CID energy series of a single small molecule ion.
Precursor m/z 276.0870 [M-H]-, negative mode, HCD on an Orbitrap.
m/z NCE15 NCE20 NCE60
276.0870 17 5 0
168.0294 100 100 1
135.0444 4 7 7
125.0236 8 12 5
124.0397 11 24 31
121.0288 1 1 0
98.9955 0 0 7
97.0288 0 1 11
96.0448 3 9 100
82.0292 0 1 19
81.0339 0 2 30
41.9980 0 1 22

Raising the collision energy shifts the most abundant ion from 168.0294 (C7H6NO4-) to 96.0448 (C5H6NO-).
{"fragments": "168.0294 C7H6NO4-, 125.0236 C6H5O3-, 124.0397 C6H6NO2-, 97.0288 C5H5O2-, 96.0448 C5H6NO-, 82.0292 C4H4NO-, 81.0339 C5H5O-, 41.9980 CNO-", "formula": "C14H15NO5", "smiles": "C1C(=O)CCC(C(=O)O)N1C(=O)OCc1ccccc1"}
